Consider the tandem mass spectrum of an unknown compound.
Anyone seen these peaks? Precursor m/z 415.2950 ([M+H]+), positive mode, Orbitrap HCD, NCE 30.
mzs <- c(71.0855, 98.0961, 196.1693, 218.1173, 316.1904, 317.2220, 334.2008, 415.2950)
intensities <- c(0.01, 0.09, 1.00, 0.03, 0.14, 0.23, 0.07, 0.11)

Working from [M+H]+: M = 415.2950 - 1.0073 = 414.2877 Da.
A 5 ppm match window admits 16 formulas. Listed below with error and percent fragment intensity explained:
C20H39ClN6O +0.8 ppm, 87%
C25H38N2O3 -1.3 ppm, 96%
C18H38N8OS -2.9 ppm, 94%
Parsimony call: C25H38N2O3 (-1.3 ppm, RDBE 8) beats C18H38N8OS, which covers the fragments equally but needs more heteroatom kinds.
Main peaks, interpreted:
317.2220 C19H29N2O2+, loss of C6H10O
316.1904 C19H26NO3+, loss of C6H13N
196.1693 C12H22NO+, loss of C13H17NO2
98.0961 C6H12N+, loss of C19H27NO3
Annotation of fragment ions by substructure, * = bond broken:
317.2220 *N1CCCC(COc2ccc(C(=O)N3CCC(C)CC3)cc2)C1
316.1904 *C(=O)c1ccc(OCC2CCCN(C(=O)C(CC)CC)C2)cc1
196.1693 *CC1CCCN(C(=O)C(CC)CC)C1
98.0961 *N1CCC(C)CC1
The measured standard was 2-ETHYL-1-(3-{[4-(4-METHYLPIPERIDINE-1-CARBONYL)PHENOXY]METHYL}PIPERIDIN-1-YL)BUTAN-1-ONE (C25H38N2O3), SMILES CCC(CC)C(=O)N1CCCC(COc2ccc(C(=O)N3CCC(C)CC3)cc2)C1.
